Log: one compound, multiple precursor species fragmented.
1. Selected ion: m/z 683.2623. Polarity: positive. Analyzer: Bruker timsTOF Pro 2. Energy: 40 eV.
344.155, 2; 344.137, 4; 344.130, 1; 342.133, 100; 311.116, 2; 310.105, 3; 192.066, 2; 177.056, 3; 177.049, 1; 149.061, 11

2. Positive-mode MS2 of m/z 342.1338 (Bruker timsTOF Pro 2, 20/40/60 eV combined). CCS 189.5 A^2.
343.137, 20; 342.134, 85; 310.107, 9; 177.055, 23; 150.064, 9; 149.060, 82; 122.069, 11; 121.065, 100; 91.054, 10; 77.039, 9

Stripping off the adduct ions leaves 341.1275 from 683.2623 as [2M+H]+; 341.1265 from 342.1338 as [M+H]+.
What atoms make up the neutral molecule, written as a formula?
C19H19NO5
Which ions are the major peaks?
from the [2M+H]+ precursor, 342.133 C19H20NO5+, 310.105 C18H16NO4+, 149.061 C9H9O2+
Structure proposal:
COC(=O)c1ccc(CNC(=O)c2ccc3c(c2)OCCCO3)cc1
Proposed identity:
methyl 4-{[(3,4-dihydro-2H-1,5-benzodioxepin-7-yl)formamido]methyl}benzoate
